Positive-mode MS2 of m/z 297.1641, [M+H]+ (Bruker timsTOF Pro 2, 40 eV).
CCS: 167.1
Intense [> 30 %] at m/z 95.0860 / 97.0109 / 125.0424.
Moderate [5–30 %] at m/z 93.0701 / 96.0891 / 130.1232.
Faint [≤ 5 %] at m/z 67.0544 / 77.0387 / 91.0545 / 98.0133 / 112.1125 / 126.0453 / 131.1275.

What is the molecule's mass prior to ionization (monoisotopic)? 296.1558
What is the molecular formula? C15H24N2O2S
Which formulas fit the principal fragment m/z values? 130.1232 C7H16NO+; 125.0424 C7H9S+; 97.0109 C5H5S+; 95.0860 C7H11+; 93.0701 C7H9+
What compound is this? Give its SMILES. CC(CNC(=O)NC1CCCCC1CO)c1ccsc1
